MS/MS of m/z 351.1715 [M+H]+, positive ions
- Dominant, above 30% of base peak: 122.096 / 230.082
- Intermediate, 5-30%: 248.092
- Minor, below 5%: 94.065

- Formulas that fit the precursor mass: C10H25ClF2N6O3 (-0.7 ppm), C14H27F4O3P (+2.4 ppm), C21H22N2O3 (+3.4 ppm); 28 CHNOPSFCl formulas within 5 ppm
- Neutral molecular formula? C21H22N2O3
- Precursor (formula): C21H23N2O3+
- Unsaturation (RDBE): 12
- What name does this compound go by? Paquinimod
- Canonical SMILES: CCc1cccc2c1c(O)c(C(=O)N(CC)c1ccccc1)c(=O)n2C
- Which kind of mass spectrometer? Orbitrap ID-X
- CE: NCE 20
